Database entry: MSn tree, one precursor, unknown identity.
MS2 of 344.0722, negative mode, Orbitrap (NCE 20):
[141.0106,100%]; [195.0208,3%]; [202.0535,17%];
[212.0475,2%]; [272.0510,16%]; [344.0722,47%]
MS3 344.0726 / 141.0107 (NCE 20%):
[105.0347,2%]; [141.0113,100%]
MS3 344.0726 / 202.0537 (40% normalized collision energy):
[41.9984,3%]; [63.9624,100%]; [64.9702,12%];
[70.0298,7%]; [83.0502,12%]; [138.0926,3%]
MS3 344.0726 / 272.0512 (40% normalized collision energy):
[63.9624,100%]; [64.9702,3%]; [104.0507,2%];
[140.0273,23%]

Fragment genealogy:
C15H19ClNO4S-, minus C8H13NO3S gives C7H6ClO-
C15H19ClNO4S-, minus C7H7ClO gives C8H12NO3S-
C15H19ClNO4S-, minus C3H4O2 gives C12H15ClNO2S-
{"adduct": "[M-H]-", "formula": "C15H20ClNO4S", "smiles": "c1c(C)ccc(Cl)c1OC(C)C(=O)NC1CCS(=O)(=O)CC1"}
